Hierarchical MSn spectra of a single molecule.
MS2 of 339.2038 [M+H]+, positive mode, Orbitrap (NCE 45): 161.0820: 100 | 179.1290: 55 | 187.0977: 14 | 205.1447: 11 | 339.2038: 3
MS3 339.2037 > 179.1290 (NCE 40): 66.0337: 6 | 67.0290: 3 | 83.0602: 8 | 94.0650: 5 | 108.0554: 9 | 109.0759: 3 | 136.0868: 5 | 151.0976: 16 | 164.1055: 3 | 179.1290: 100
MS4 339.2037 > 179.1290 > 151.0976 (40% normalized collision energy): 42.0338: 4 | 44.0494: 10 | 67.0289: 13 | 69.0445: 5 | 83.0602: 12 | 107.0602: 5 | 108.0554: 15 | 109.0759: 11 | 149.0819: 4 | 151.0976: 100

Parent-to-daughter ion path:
C17H23N8+ -(C8H8N4)-> C9H15N4+ -(C2H4)-> C7H11N4+
Question: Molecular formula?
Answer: C17H22N8
Question: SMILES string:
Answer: CCNc1cc(C)nc(N2CCN(c3ncnc4[nH]ccc34)CC2)n1
